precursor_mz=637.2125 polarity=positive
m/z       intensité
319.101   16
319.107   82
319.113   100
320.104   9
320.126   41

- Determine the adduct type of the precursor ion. [2M+H]+
- Top-ranked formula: C16H18N2O3S
- how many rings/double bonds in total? 9
- Which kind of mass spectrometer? Bruker timsTOF Pro 2
- Which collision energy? 20 eV
